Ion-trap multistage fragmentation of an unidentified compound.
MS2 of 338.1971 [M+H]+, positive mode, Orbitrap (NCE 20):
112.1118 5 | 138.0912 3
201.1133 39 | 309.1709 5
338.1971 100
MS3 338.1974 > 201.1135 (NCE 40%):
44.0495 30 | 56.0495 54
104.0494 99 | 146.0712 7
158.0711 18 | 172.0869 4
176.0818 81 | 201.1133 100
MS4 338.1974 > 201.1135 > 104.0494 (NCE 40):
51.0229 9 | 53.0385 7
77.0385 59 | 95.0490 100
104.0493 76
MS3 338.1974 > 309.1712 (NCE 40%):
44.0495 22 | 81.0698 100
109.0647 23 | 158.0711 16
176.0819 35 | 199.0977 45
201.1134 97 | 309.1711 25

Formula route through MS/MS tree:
C19H24N5O+ -(C8H11NO)-> C11H13N4+ -(C4H7N3)-> C7H6N+
C19H24N5O+ -(CH3N)-> C18H21N4O+
{"formula": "C19H23N5O", "smiles": "n12c(nnc1-c1ccccc1)CN(C(=O)C1CC13CCNCC3)CC2"}
